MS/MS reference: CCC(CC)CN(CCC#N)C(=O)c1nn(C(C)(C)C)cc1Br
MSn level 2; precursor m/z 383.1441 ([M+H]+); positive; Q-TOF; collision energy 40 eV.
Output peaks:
(172.935,100) "C4H2BrN2O+"
(155.155,9) "C9H19N2+"
(242.988,5) "C7H8BrN4O+"
(189.961,4)
(114.128,2) "C7H16N+"
